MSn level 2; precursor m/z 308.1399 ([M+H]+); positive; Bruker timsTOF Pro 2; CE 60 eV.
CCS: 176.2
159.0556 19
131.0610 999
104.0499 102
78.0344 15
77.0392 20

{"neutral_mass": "307.1321", "formula": "C18H17N3O2", "precursor_ion": "C18H18N3O2+", "smiles": "CC1CN(C(=O)Cc2c[nH]c3ncccc23)c2ccccc2O1"}
